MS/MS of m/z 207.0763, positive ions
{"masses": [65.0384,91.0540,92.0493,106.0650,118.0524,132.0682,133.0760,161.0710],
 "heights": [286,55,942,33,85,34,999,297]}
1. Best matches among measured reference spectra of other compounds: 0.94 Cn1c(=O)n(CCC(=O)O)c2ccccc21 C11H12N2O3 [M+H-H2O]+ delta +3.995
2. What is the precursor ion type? [M+H]+
3. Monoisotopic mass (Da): 206.0691
4. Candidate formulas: C8H12F2N2S (+0.5 ppm), C10H10N2O3 (-0.6 ppm), C5H11ClN6O (+3.6 ppm)
5. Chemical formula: C10H10N2O3
6. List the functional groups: carboxylic acid, benzene ring, imidazole
7. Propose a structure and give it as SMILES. Cn1c(=O)n(CC(=O)O)c2ccccc21
8. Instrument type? Orbitrap ID-X
9. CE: NCE 60%
